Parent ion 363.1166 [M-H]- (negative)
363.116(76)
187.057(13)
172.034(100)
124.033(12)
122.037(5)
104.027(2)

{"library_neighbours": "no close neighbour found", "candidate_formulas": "C18H18F2N2O4 (+1.1 ppm), C15H28Cl2F2OS (+9.0 ppm), C19H17ClN6 (+9.8 ppm); 113 CHNOPSFCl formulas within 10 ppm", "formula": "C18H18F2N2O4", "rdbe": "10", "smiles": "COc1ccc(CC(=O)Nc2cnc3c(c2)COCC3)cc1OC(F)F", "instrument": "Bruker timsTOF Pro 2", "collision_energy": "stepped 20/40/60 eV", "ccs": "191.0"}
